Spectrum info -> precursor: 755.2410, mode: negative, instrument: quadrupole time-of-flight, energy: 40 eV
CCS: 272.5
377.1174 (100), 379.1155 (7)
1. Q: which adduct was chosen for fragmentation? [2M-H]-
2. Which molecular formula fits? C21H19ClN4O
3. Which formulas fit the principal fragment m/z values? 377.1174 C21H18ClN4O-
